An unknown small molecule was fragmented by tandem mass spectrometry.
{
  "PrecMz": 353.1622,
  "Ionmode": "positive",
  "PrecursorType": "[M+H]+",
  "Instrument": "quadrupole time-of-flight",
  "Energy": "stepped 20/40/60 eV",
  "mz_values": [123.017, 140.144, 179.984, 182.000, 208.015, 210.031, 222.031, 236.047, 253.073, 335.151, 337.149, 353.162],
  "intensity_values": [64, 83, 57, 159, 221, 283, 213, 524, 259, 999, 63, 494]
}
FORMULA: C14H23F3N4OS
SMILES: CCC(O)(CC)CN1CCCN(c2nnc(C(F)(F)F)s2)CC1
NAME: 3-({4-[5-(trifluoromethyl)-1,3,4-thiadiazol-2-yl]-1,4-diazepan-1-yl}methyl)pentan-3-ol
